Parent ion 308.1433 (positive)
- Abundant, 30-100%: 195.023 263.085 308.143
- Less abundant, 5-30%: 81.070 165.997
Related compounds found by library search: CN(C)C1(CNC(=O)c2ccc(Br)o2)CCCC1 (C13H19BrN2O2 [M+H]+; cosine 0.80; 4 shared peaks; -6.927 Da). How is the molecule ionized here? [M+H]+. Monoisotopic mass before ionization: 307.1354. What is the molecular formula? C15H21N3O2S. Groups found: tertiary amine, nitrile, sulfonamide, benzene ring. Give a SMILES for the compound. CN(C)C1(CNS(=O)(=O)c2ccc(C#N)cc2)CCCC1. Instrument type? Bruker timsTOF Pro 2. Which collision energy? 20 eV. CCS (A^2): 175.0.
